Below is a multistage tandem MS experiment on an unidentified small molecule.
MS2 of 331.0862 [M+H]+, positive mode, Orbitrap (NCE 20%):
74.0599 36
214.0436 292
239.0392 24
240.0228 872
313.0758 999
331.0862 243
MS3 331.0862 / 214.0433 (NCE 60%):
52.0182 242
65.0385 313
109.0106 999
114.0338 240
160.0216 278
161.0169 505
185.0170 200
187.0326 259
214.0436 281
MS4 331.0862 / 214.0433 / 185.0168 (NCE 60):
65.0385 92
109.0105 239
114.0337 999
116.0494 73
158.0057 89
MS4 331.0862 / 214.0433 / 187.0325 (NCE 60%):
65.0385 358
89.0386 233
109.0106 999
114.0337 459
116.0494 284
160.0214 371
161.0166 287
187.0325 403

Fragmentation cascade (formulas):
C15H15N4O3S+, minus C4H7NO3 gives C11H8N3S+, minus CH3N gives C10H5N2S+
C15H15N4O3S+, minus C4H7NO3 gives C11H8N3S+, minus CHN gives C10H7N2S+
formula: C15H14N4O3S
smiles: O=C(NC(CO)CO)c1nccnc1-c1nc2ccccc2s1
